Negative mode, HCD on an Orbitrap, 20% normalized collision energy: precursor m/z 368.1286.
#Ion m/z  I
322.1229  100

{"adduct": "[M+HCOO]-", "candidate_formulas": "C15H21N3O3S (+0.1 ppm), C13H15F2N7O (-0.7 ppm), C12H19F2N3O5 (+3.5 ppm); 19 CHNOPSFCl formulas within 5 ppm", "formula": "C15H21N3O3S", "fragments": "322.1229 C15H20N3O3S-", "smiles": "CC(=O)Nc1ccc(S(=O)(=O)N2CC(N3CCCC3)C2)cc1"}
